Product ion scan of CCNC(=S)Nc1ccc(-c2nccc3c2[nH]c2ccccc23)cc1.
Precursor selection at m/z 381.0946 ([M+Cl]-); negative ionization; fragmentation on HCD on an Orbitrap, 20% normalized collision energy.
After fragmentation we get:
{"peak_list": [[258.103, 7, "C17H12N3-"], [300.059, 100], [311.130, 30], [345.117, 61, "C20H17N4S-"]]}
